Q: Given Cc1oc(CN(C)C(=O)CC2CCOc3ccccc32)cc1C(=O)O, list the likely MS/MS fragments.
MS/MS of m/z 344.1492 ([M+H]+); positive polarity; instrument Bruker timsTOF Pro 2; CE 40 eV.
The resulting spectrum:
30-100%: 139.0396 [C7H7O3+],121.0288 [C7H5O2+] | 5-30%: 133.0657 [C9H9O+],131.0500 [C9H7O+] | 0-5%: 79.0184 [C5H3O+],93.0343 [C6H5O+],105.0701 [C8H9+]
CCS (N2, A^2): 256.0
